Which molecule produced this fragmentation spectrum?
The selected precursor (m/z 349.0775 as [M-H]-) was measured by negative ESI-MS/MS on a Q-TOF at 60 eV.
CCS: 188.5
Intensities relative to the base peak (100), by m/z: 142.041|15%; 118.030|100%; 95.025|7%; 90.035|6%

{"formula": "C18H14N4O2S", "smiles": "CC(Oc1ccc(C#N)cc1)C(=O)Nc1nc(-c2ccccc2)ns1"}
